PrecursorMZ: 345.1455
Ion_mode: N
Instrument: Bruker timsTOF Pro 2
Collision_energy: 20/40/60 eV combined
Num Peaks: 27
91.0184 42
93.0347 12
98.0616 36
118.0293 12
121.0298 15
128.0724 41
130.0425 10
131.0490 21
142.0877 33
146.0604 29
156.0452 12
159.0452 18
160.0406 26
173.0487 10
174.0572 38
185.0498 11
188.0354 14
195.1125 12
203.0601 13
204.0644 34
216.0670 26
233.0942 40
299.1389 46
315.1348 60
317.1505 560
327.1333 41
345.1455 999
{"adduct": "[M-H]-", "formula": "C18H22N2O5", "name": "N-[1-(1,3-dioxaindan-5-yl)cyclopropyl]-2-(3-hydroxy-2-oxoazepan-1-yl)acetamide", "smiles": "O=C(CN1CCCCC(O)C1=O)NC1(c2ccc3c(c2)OCO3)CC1"}
